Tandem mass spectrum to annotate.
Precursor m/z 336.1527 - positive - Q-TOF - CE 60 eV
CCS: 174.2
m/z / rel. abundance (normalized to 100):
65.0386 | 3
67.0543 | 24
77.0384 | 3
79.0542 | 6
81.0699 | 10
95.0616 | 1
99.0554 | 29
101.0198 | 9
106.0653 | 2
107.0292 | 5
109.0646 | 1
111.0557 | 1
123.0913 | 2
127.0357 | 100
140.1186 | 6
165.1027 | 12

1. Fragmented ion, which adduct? [M+H]+
2. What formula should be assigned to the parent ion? C17H20F2N3O2+
3. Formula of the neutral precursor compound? C17H19F2N3O2
4. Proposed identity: 2-(2,3-difluorophenyl)-N-[(1S,3R)-3-[(5-methyl-1,3,4-oxadiazol-2-yl)methyl]cyclopentyl]acetamide
5. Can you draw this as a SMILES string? c1ccc(CC(=O)NC2CCC(Cc3nnc(C)o3)C2)c(F)c1F
